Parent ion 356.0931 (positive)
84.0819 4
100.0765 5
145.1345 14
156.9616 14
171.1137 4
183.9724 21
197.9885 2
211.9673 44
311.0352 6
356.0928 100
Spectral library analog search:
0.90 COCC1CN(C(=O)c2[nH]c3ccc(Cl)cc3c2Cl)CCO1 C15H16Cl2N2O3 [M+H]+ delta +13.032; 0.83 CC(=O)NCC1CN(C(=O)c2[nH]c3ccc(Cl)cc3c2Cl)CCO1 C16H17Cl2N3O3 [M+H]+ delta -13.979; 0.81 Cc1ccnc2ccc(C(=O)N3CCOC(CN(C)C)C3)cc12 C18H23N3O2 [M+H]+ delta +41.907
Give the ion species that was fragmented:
[M+H]+
Give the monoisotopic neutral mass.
355.0854
What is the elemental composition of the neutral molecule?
C16H19Cl2N3O2
Ion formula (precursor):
C16H20Cl2N3O2+
Which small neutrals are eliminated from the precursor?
C2H7N (dimethylamine or ethylamine) to 311.0352
Annotated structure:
CN(C)CC1CN(C(=O)c2[nH]c3ccc(Cl)cc3c2Cl)CCO1
Which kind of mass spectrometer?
Bruker timsTOF Pro 2
Energy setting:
stepped 20/40/60 eV
CCS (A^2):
181.8
